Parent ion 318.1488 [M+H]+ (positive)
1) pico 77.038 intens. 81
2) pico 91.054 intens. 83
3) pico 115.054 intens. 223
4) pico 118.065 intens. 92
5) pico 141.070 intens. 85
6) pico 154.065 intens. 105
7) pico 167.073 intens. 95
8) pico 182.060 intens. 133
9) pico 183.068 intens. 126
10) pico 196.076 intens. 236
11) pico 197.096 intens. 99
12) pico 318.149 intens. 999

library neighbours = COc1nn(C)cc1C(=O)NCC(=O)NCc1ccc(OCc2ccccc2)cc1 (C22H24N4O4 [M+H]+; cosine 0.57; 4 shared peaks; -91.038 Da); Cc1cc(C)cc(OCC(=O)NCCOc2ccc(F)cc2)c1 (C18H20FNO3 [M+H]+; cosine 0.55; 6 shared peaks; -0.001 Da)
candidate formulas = C21H19NO2 (-0.2 ppm), C14H19N7S (-2.3 ppm), C15H25Cl2N3 (-3.2 ppm), C11H25FNO6P (+3.7 ppm); 21 CHNOPSFCl formulas within 5 ppm
formula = C21H19NO2
precursor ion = C21H20NO2+
fragments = 196.076 C13H10NO+; 183.068 C12H9NO+; 182.060 C12H8NO+
diagnostic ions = 77.038 = phenyl
smiles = c1ccc(-n2c3c(c(O)c(-c4ccccc4)c2=O)CCCC3)cc1
instrument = Orbitrap ID-X, MSn scans merged into one pseudo-MS2
collision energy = merged NCE 20/40/60/75
